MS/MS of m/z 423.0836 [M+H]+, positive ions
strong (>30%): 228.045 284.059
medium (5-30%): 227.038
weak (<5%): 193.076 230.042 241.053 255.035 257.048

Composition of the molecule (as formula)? C19H14ClF3N4O2. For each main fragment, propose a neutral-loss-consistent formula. 284.059 C15H11ClN3O+. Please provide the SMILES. O=C1CN(C(=O)c2ccc3ncn(-c4ccc(Cl)cc4)c3c2)CN1CC(F)(F)F. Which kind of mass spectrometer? Bruker timsTOF Pro 2. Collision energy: 60 eV. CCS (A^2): 204.0.
